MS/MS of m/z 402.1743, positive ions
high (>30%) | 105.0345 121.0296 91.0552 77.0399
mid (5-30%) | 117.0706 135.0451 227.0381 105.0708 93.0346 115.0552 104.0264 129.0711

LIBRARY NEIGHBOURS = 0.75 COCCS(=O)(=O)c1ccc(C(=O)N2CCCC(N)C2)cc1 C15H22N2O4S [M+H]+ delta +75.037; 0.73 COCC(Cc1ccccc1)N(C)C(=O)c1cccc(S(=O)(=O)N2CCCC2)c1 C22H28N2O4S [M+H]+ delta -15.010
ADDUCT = [M+H]+
NEUTRAL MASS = 401.1661
FORMULA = C22H27NO4S
PRECURSOR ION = C22H28NO4S+
DIAGNOSTIC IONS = 105.0345 = benzoyl; 77.0399 = phenyl
SMILES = C(=O)(c1ccc(S(=O)(=O)CCOC)cc1)N1CCCC(C)(c2ccccc2)C1
NAME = 1-[4-(2-methoxyethanesulfonyl)benzoyl]-3-methyl-3-phenylpiperidine
INSTRUMENT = Bruker timsTOF Pro 2
COLLISION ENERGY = 60 eV
CCS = 199.3
